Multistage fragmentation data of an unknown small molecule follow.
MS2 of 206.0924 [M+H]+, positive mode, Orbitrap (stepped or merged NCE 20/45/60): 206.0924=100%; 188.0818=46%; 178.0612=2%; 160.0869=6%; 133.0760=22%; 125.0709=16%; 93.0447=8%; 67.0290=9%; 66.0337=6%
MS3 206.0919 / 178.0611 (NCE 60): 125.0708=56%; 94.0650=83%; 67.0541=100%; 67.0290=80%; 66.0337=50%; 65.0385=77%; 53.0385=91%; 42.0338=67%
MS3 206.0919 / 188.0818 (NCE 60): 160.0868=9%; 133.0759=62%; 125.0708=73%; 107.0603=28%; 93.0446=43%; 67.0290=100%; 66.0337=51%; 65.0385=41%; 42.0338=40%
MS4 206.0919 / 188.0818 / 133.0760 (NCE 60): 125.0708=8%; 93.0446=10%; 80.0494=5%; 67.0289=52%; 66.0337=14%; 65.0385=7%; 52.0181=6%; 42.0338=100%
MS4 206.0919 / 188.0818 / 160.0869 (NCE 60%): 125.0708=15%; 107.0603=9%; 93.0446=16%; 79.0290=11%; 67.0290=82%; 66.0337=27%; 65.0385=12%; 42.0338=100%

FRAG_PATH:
C10H12N3O2+, minus C2H4 gives C8H8N3O2+
C10H12N3O2+, minus H2O gives C10H10N3O+, minus C2HNO gives C8H9N2+
C10H12N3O2+, minus H2O gives C10H10N3O+, minus CO gives C9H10N3+
formula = C10H11N3O2
name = 2,5,7-trimethylpyrazolo[1,5-a]pyrimidine-3-carboxylic acid
smiles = Cc1cc(C)n2nc(C)c(C(=O)O)c2n1
